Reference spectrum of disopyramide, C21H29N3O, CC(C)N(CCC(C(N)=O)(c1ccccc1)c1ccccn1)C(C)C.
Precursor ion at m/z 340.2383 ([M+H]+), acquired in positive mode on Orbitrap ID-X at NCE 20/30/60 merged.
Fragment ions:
ions = [(239.1183,100,"C15H15N2O+"),(195.1045,67,"C14H13N+"),(194.0967,57,"C14H12N+"),(118.0650,6,"C8H8N+"),(340.2386,5,"C21H30N3O+"),(221.1079,3,"C15H13N2+")]
